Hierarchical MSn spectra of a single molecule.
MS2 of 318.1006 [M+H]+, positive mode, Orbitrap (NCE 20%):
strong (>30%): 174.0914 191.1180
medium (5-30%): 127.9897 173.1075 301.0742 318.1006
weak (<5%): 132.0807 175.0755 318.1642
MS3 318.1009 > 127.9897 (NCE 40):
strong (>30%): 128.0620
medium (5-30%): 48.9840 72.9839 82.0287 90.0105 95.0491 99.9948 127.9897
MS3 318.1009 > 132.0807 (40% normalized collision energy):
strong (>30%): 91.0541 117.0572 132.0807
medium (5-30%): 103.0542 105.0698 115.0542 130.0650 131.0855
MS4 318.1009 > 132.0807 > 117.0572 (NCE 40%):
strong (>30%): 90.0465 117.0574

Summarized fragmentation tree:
C16H17ClN3O2+ -(C11H14N2O)-> C5H3ClNO+
C16H17ClN3O2+ -(C7H7ClN2O2)-> C9H10N+ -(CH3)-> C8H7N+
Molecular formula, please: C16H16ClN3O2
Compound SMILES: O=C1CCC(NC(=O)c2cc(Cl)c[nH]2)C(c2ccccc2)N1
Record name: rac-4-chloro-N-[(2R,3S)-6-oxo-2-phenylpiperidin-3-yl]-1H-pyrrole-2-carboxamide
